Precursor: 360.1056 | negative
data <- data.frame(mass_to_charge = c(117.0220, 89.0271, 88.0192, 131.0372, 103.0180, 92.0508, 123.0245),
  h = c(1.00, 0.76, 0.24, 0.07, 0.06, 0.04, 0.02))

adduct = [M-H]-
candidate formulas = C10H19F3N5O4P (+0.6 ppm), C19H17F2NO4 (+0.9 ppm), C17H14F3N5O (-6.0 ppm), C9H21ClFN7O3S (+8.2 ppm); 89 CHNOPSFCl formulas within 10 ppm
formula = C19H17F2NO4
smiles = C1(c2ccc(F)cc2)OCCC1CNC(=O)c1ccc(C(=O)O)cc1F
instrument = Bruker timsTOF Pro 2
collision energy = 60 eV
ccs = 194.5
